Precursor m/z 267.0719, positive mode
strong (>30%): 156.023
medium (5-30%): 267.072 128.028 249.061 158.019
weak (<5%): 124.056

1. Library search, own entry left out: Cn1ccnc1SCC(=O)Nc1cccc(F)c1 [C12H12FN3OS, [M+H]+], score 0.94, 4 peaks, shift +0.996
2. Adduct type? [M+H]+
3. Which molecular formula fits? C11H11FN4OS
4. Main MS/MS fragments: 249.061 C11H10FN4S+, 156.023 C5H6N3OS+, 128.028 C4H6N3S+
5. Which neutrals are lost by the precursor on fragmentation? H2O (water) to 249.061
6. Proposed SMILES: Cn1cnnc1SCC(=O)Nc1ccc(F)cc1
7. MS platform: Bruker timsTOF Pro 2
8. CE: 20 eV
9. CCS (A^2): 158.4
